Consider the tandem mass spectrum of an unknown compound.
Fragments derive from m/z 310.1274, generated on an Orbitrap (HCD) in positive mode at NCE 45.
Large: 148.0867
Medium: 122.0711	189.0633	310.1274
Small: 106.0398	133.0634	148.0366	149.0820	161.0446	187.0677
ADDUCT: [M+H]+
FORMULA: C14H14F3N5
SMILES: n1ccc(N2CCN(c3ncccn3)CC2)cc1C(F)(F)F
